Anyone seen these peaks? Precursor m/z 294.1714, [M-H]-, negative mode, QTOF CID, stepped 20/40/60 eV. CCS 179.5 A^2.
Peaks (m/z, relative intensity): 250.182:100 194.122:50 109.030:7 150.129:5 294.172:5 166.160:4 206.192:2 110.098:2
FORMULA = C16H25NO4
FRAGMENTS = 250.182 C15H24NO2-, 166.160 C11H20N-, 150.129 C10H16N-, 109.030 C6H5O2-
GROUPS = carboxylic acid; amide; furan
SMILES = Cc1cc(C(=O)N(CC(C)C)CC(C)(C)C)oc1C(=O)O
